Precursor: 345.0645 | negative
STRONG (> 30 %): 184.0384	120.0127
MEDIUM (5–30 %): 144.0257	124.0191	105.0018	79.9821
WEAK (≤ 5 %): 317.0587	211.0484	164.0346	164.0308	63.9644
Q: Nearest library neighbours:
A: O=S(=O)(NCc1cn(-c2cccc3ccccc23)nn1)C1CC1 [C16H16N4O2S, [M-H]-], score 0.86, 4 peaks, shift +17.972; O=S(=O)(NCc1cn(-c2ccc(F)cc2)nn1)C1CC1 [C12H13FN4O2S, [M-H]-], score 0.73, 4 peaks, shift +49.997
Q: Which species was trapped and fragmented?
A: [M-H]-
Q: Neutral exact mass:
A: 346.0711
Q: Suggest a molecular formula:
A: C13H13F3N4O2S
Q: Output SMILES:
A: O=S(=O)(NCc1cn(-c2ccccc2C(F)(F)F)nn1)C1CC1
Q: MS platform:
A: Bruker timsTOF Pro 2
Q: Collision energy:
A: 20/40/60 eV combined
Q: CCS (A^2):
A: 179.6
